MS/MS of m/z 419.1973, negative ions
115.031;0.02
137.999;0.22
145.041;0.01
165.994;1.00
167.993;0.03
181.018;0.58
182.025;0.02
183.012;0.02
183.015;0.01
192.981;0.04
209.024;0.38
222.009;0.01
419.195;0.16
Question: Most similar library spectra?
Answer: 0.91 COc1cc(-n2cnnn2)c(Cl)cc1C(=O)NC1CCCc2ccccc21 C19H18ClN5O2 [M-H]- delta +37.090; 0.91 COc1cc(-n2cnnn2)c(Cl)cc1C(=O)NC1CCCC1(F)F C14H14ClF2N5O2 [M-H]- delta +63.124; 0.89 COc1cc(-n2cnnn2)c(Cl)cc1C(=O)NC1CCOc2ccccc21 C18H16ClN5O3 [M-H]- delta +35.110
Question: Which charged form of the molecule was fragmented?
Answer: [M-H]-
Question: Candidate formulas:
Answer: C20H29ClN6O2 (+1.2 ppm), C14H31ClF2N6O4 (-4.2 ppm), C28H30ClF (+6.1 ppm), C14H28N8O7 (-8.4 ppm); 120 CHNOPSFCl formulas within 10 ppm
Question: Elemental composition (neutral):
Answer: C20H29ClN6O2
Question: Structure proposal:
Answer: COc1cc(-n2cnnn2)c(Cl)cc1C(=O)NCC(C(C)C)N1CCC(C)CC1
Question: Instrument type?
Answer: Bruker timsTOF Pro 2
Question: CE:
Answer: stepped 20/40/60 eV
Question: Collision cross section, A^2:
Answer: 207.7
